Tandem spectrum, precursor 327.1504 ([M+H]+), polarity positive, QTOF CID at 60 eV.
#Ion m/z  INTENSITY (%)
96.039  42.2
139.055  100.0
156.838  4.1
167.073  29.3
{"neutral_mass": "326.1431", "candidate_formulas": "C19H19FN2O2 (+0.2 ppm), C9H20F2N8OS (-5.4 ppm), C13H21F3N2O4 (-6.8 ppm); 41 CHNOPSFCl formulas within 10 ppm", "formula": "C19H19FN2O2", "smiles": "COc1ccc(CN2CCC3(C2)C(=O)Nc2ccccc23)cc1F"}
